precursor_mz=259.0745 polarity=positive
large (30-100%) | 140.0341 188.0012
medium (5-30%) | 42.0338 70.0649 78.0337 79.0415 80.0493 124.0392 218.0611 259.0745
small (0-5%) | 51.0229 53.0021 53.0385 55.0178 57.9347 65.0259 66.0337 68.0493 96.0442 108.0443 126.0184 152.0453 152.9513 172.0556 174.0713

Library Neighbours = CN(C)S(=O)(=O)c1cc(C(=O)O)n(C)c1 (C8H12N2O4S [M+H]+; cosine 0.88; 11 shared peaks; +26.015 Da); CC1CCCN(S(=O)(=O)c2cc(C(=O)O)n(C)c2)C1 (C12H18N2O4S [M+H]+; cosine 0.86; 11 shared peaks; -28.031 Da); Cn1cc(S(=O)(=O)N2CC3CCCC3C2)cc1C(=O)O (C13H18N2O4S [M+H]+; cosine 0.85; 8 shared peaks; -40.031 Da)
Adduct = [M+H]+
Formula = C10H14N2O4S
Fragments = 188.0012 C6H6NO4S+; 70.0649 C4H8N+; 42.0338 C2H4N+
Diagnostic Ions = 70.0649 = pyrrolinium (proline/pyrrolidine immonium)
Rdbe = 5
Groups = carboxylic acid; sulfonamide; pyrrolidine
Smiles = Cn1cc(S(=O)(=O)N2CCCC2)cc1C(=O)O
Instrument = Orbitrap ID-X, MSn scans merged into one pseudo-MS2
Collision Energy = NCE 20/30/40/60 merged
